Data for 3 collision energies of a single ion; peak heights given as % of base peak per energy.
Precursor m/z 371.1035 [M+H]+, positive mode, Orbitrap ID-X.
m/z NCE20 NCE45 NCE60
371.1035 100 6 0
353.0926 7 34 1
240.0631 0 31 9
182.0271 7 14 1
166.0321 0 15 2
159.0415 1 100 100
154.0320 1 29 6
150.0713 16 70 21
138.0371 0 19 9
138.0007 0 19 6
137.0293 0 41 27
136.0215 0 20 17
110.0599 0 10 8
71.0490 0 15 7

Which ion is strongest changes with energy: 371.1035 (C17H18F3N2O2S+) at the low end, 159.0415 (C8H6F3+) at the high end.
Give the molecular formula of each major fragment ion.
353.0926 C17H16F3N2OS+, 182.0271 C8H8NO2S+, 166.0321 C8H8NOS+, 159.0415 C8H6F3+, 154.0320 C7H8NOS+, 150.0713 C9H9FN+, 138.0371 C7H8NS+, 138.0007 C6H4NOS+
Best-fit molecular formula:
C17H17F3N2O2S
SMILES:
CN(Cc1ccccc1C(F)(F)F)C(=O)c1cnc(C2CCCO2)s1
